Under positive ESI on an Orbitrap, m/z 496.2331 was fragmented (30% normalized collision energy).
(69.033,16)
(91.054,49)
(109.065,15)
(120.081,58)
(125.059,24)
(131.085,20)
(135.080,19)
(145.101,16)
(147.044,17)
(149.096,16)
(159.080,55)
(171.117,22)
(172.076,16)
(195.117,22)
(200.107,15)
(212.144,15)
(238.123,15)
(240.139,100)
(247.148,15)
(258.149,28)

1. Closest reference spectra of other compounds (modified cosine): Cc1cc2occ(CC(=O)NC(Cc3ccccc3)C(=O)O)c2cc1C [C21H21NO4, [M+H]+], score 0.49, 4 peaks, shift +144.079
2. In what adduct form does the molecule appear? [M+H]+
3. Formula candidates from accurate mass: C28H33NO7 (+0.2 ppm), C23H30N9O2P (-0.4 ppm), C26H33ClF3N3O (-1.2 ppm), C24H32F3N5OS (-4.3 ppm), C24H38ClF3NO2P (-4.6 ppm); 111 CHNOPSFCl formulas within 5 ppm
4. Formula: C28H33NO7
5. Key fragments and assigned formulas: 171.117 C13H15+; 145.101 C11H13+; 120.081 C8H10N+; 91.054 C7H7+; 69.033 C4H5O+
6. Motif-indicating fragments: 91.054 = benzyl/tropylium
7. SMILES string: CC1CC=CC2C3OC3(C)C(C)C3C(Cc4ccccc4)NC(=O)C23OC(=O)OC=CC(C)(O)C1=O
